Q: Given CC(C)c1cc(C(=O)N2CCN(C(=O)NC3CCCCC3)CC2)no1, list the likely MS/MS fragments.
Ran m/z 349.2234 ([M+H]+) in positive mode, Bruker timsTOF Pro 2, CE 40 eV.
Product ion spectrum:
- LARGE [>30%]: 181.0981 [C9H13N2O2+], 224.1399 [C11H18N3O2+], 138.0557 [C7H8NO2+]
- MEDIUM [5-30%]: 113.0718 [C5H9N2O+], 137.0718 [C7H9N2O+], 207.1129 [C11H15N2O2+], 139.0534
- SMALL [<5%]: 85.0765 [C4H9N2+], 206.1294 [C11H16N3O+], 71.0608 [C3H7N2+], 70.0658 [C4H8N+], 83.0859 [C6H11+]
CCS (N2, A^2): 186.8
